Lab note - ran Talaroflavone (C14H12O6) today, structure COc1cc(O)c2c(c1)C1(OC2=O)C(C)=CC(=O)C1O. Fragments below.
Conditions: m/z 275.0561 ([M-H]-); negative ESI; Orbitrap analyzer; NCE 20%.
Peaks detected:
mz,intensity,formula
195.0656,12,C10H11O4-
203.0345,4,C11H7O4-
203.0708,11,C12H11O3-
204.0420,5,C11H8O4-
216.0420,4,C12H8O4-
218.0576,63,C12H10O4-
219.0655,28,C12H11O4-
231.0653,100,C13H11O4-
247.0601,19,C13H11O5-
257.0444,4,C14H9O5-
275.0549,76,C14H11O6-
